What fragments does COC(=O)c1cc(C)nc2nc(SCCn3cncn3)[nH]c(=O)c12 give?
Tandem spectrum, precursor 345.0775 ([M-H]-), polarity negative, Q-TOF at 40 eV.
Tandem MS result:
<peaks>
68.025	0.67 (C2H2N3-)
149.018	0.13
179.029	0.09
186.031	0.43 (C9H4N3O2-)
202.026	0.05 (C9H4N3O3-)
207.023	0.05
218.003	0.06 (C9H4N3O2S-)
218.057	0.06 (C10H8N3O3-)
244.018	0.28 (C11H6N3O2S-)
250.029	1.00 (C10H8N3O3S-)
276.044	0.90 (C12H10N3O3S-)
</peaks>
CCS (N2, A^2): 179.9
